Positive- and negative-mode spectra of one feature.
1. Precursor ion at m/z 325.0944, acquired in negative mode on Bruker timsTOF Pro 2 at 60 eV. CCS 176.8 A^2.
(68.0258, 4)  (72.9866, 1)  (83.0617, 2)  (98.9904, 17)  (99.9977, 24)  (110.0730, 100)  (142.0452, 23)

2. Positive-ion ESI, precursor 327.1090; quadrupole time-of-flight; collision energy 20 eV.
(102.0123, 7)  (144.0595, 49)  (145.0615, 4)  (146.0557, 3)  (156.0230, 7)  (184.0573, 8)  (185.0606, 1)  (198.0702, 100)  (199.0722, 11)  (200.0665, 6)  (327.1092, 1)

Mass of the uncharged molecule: 326.1017 from 325.0944 as [M-H]-; 326.1017 from 327.1090 as [M+H]+.
- Composition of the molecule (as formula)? C14H16F2N4OS
- Fragment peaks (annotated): from the [M-H]- precursor, 99.9977 C2H2N3S-; 68.0258 C2H2N3-
- Suggested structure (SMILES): c1(F)cc(F)cc(NC(=O)CCSc2nncn2C(C)C)c1
- Which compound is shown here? N-(3,5-difluorophenyl)-3-{[4-(propan-2-yl)-4H-1,2,4-triazol-3-yl]sulfanyl}propanamide
